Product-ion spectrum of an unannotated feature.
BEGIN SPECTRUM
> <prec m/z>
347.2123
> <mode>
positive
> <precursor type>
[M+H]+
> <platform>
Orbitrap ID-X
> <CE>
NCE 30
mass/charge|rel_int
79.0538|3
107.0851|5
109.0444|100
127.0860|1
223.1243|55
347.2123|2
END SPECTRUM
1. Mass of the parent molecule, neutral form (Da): 346.2057
2. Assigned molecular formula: C20H27FN2O2
3. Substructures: amide; lactam; benzene ring; aryl fluoride
4. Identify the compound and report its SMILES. O=C(CCC1CCCC1)NCC1CC(=O)N(Cc2ccc(F)cc2)C1
